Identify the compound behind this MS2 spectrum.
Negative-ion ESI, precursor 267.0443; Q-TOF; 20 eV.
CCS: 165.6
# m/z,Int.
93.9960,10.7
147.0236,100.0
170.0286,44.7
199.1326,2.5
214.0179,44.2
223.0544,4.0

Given [M-H]-, one obtains M = 267.0443 + 1.0073 = 268.0516 Da.
My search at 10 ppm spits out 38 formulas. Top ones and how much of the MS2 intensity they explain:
C11H12N2O4S -0.8 ppm, 99%
C9H14FO6P +1.4 ppm, 99%
C8H10F2N2O6 +3.3 ppm, 99%
C11H9FN2O5 +7.6 ppm, 99%
C8H14Cl2N4O2 +8.2 ppm, 99%
Fragment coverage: C11H12N2O4S equals C9H14FO6P. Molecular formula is C11H12N2O4S (-0.8 ppm, RDBE 7).
Peak-by-peak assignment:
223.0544 C10H11N2O2S-, loss of carbon dioxide (CO2)
214.0179 C8H8NO4S-, loss of C3H3N
170.0286 C7H8NO2S-, loss of C4H3NO2
147.0236 C4H7N2O2S-, loss of C7H4O2
93.9960 CH4NO2S-, loss of C10H7NO2
Assign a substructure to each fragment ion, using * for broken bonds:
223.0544 *c1cccc(S(=O)(=O)N(C)CCC#N)c1
214.0179 *N(C)S(=O)(=O)c1cccc(C(=O)O)c1
170.0286 *c1cccc(S(=O)(=O)N(*)C)c1
147.0236 *S(=O)(=O)N(C)CCC#N
The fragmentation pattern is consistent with CN(CCC#N)S(=O)(=O)c1cccc(C(=O)O)c1, formula C11H12N2O4S.
